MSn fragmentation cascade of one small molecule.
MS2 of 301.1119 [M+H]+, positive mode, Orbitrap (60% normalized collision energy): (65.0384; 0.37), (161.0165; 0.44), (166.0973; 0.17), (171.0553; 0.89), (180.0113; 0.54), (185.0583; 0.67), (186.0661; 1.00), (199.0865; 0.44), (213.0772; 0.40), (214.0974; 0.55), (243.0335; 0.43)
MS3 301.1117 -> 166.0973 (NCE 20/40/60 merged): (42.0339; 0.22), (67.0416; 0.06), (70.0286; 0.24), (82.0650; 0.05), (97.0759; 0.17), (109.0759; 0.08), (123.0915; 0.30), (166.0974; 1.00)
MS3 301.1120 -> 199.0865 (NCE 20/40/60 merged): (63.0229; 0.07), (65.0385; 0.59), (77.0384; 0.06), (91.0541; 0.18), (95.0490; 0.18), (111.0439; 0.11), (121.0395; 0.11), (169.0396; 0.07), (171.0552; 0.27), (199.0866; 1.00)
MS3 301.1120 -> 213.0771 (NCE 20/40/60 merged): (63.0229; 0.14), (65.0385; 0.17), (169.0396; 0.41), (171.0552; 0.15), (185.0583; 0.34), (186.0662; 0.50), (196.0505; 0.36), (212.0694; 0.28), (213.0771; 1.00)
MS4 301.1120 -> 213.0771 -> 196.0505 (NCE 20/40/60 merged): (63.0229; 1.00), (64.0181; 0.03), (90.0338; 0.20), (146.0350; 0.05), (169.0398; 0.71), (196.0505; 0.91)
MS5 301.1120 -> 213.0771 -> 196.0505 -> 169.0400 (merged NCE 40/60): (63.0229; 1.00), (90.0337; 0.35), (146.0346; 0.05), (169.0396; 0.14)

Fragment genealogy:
C15H17N4OS+ -(C4H8S)-> C11H9N4O+ -(H3N)-> C11H6N3O+ -(CHN)-> C10H5N2O+
Formula: C15H16N4OS
Smiles: c1cc(-c2ccc(OCC)cc2)nn2c(SCC)nnc12
